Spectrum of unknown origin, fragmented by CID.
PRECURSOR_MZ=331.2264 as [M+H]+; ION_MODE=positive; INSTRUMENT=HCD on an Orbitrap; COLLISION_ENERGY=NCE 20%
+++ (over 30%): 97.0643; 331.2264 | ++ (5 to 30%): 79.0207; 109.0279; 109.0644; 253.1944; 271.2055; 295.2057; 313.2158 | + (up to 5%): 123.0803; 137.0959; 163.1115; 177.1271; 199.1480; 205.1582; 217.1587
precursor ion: C21H31O3+
fragments: 313.2158 C21H29O2+; 295.2057 C21H27O+; 271.2055 C19H27O+; 253.1944 C19H25+; 163.1115 C11H15O+; 109.0644 C7H9O+; 109.0279 C6H5O2+; 97.0643 C6H9O+
neutral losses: H2O (water) to 313.2158, H4O2 (two waters) to 295.2057
formula: C21H30O3
groups: ketone, alcohol, steroid-type tetracycle
smiles: CC(=O)C1(O)CCC2C3CCC4=CC(=O)CCC4(C)C3CCC21C
name: hydroxyprogesterone
